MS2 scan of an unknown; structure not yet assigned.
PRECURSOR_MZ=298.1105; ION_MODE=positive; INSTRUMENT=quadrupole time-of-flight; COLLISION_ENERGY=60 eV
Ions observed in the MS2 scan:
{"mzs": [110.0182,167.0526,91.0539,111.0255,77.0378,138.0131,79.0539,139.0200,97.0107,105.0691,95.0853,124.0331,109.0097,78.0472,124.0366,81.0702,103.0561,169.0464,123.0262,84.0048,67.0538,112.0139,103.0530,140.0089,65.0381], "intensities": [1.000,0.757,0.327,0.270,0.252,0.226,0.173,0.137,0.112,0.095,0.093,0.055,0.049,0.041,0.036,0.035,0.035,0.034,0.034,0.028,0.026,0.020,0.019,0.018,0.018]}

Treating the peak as [M+H]+ leaves a neutral of 298.1105 - 1.0073 = 297.1032 Da.
Elemental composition C14H19NO4S (-0.9 ppm, RDBE 6), picked from 32 formulas within 10 ppm.
What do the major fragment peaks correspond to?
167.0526 C9H11OS+, loss of C5H9NO3
139.0200 C7H7OS+, loss of C7H13NO3
138.0131 C7H6OS+, loss of C7H14NO3
124.0331 C7H8S+, loss of C7H12NO4
111.0255 C6H7S+, loss of C8H13NO4
110.0182 C6H6S+, loss of C8H14NO4
97.0107 C5H5S+, loss of C9H15NO4
Assign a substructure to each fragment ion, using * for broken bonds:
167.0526 *C(=O)c1cc(CCC)c(C)s1
139.0200 *Cc1cc(C(*)=O)sc1C
138.0131 *Cc1cc(C(*)=O)sc1C
111.0255 *Cc1cc(*)sc1C
The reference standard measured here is 4-(5-methyl-4-propylthiophene-2-carbonyl)morpholine-3-carboxylic acid, C14H19NO4S, O1CCN(C(=O)c2cc(CCC)c(C)s2)C(C(=O)O)C1.
The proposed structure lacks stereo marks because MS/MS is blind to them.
